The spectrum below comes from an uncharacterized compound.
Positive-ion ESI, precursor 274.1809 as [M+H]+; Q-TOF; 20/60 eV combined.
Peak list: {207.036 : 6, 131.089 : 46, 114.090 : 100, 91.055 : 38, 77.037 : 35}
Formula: C17H23NO2. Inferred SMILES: O1CCC(NC(=O)C2CC2(C)C)(c2ccccc2)CC1.
